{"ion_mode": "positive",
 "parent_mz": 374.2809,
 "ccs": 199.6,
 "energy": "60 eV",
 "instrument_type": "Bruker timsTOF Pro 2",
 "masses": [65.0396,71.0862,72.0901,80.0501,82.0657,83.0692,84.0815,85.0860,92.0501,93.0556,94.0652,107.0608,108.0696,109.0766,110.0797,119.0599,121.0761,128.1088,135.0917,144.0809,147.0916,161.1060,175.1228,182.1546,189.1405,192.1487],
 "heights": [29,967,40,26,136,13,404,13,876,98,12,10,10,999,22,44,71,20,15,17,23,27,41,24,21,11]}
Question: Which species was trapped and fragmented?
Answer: [M+H]+
Question: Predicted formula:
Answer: C22H35N3O2
Question: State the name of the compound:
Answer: N-[1-(2,2-dimethylbutanoyl)piperidin-4-yl]-2-methyl-N-[(pyridin-2-yl)methyl]butanamide
Question: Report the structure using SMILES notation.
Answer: CCC(C)C(=O)N(Cc1ccccn1)C1CCN(C(=O)C(C)(C)CC)CC1
